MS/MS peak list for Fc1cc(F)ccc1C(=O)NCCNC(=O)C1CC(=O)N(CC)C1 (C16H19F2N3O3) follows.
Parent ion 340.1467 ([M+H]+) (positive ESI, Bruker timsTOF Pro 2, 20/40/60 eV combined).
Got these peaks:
BIG PEAKS: 141.0153, 340.1474, 184.0575. MID-SIZE PEAKS: 283.0899, 113.0199, 126.0556, 125.0709. SMALL PEAKS: 183.0741, 201.0845, 112.0768.
CCS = 169.0
